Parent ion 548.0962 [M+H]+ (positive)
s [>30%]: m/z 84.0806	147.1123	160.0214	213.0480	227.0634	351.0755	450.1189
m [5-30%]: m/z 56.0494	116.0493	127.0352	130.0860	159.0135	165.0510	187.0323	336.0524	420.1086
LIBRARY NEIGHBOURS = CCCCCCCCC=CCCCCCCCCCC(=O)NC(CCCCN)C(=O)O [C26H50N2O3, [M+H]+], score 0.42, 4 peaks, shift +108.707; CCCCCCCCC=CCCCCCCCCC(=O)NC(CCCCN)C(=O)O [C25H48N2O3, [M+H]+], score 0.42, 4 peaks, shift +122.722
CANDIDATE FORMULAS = C32H18FNO5S (-0.1 ppm), C23H20F2N5O5PS (-0.3 ppm), C21H14F4N9O3P (-0.8 ppm); 329 CHNOPSFCl formulas within 5 ppm
FORMULA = C23H20F2N5O5PS
FRAGMENTS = 450.1189 C23H18F2N5OS+; 420.1086 C22H16F2N5S+; 213.0480 C12H9N2S+; 187.0323 C10H7N2S+; 160.0214 C9H6NS+
CLASS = Benzene and substituted derivatives / Phenylpropanes
SMILES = n1(CC(OCOP(=O)(O)O)(c2ccc(F)cc2F)C(C)c2nc(-c3ccc(C#N)cc3)cs2)cncn1
NAME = Fosravuconazole
INSTRUMENT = Orbitrap ID-X, MSn scans merged into one pseudo-MS2
COLLISION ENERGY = NCE 15/20/30/40/60 merged
